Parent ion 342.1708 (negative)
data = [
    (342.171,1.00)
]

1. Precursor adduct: [M-H]-
2. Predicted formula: C20H25NO4
3. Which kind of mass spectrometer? Orbitrap ID-X
4. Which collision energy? 20% (normalized)
